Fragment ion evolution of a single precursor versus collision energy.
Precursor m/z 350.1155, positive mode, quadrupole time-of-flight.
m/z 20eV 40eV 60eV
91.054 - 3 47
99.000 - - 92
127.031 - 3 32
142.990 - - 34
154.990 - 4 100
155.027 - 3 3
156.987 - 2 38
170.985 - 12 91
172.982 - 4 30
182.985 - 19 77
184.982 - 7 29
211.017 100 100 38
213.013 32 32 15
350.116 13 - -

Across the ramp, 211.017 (C10H8ClO3+) is the base peak at the low end and 154.990 (C7H4ClO2+) at the high end.
ADDUCT	[M+H]+
FORMULA	C18H20ClNO4
SMILES	C#CC(NC(=O)c1cc(Cl)c2c(c1)OCCCO2)C1CCOCC1
